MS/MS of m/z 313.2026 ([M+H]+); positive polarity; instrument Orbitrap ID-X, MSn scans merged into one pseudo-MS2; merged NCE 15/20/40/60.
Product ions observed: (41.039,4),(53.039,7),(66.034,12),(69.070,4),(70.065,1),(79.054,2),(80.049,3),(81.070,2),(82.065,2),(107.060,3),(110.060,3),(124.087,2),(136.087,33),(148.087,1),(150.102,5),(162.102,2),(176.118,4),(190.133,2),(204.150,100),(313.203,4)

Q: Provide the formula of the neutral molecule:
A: C18H24N4O
Q: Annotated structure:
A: Cc1cc(OCC2CCN(c3ncnc(C)c3C)CC2)ccn1
